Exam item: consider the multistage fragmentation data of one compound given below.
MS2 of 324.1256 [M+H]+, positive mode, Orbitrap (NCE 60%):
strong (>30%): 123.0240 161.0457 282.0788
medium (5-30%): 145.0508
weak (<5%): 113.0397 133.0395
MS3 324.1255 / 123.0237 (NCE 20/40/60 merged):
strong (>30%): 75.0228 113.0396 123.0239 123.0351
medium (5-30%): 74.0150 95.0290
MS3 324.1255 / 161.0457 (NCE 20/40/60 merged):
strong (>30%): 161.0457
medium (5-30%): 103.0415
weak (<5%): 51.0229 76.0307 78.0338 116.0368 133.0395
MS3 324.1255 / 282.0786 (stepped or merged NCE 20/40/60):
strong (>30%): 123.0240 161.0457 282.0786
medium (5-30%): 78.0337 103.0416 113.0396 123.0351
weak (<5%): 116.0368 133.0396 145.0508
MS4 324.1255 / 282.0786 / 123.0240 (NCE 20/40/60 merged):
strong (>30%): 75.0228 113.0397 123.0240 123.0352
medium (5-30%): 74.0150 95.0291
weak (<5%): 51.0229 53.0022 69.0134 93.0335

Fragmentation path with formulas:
C17H15FN5O+, minus C3H6 gives C14H9FN5O+
Formula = C17H14FN5O
Smiles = CC(C)n1nnc2ccc(-c3noc(-c4ccc(F)cc4)n3)cc21
Name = 6-[5-(4-FLUOROPHENYL)-1,2,4-OXADIAZOL-3-YL]-1-(PROPAN-2-YL)-1H-1,2,3-BENZOTRIAZOLE
